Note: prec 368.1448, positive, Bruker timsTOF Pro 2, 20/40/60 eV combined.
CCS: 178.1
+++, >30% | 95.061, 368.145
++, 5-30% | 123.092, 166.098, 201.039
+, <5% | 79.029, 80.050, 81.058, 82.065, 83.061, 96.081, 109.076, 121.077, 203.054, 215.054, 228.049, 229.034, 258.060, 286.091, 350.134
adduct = [M+H]+
formula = C15H16F3N7O
groups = amide; pyrazole; pyrimidine; trifluoromethyl
smiles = n12nc(C(F)(F)F)nc1nc(C)cc2C(=O)NCCCc1cnn(C)c1
